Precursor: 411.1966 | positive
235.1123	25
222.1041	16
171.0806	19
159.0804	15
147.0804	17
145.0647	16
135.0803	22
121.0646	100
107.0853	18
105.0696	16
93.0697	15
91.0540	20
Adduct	[M+H]+
Neutral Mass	410.1905
Candidate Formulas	C22H28F2O5 (-2.8 ppm), C17H32Cl2F4N2 (+3.6 ppm), C15H29Cl2FN8 (+4.1 ppm); 56 CHNOPSFCl formulas within 5 ppm
Formula	C22H28F2O5
Fragments	147.0804 C10H11O+, 145.0647 C10H9O+, 135.0803 C9H11O+, 121.0646 C8H9O+, 107.0853 C8H11+, 105.0696 C8H9+, 93.0697 C7H9+, 91.0540 C7H7+
Smiles	CC1CC2C3CC(F)C4=CC(=O)C=CC4(C)C3(F)C(O)CC2(C)C1(O)C(=O)CO
Instrument	Orbitrap ID-X
Collision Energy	NCE 60
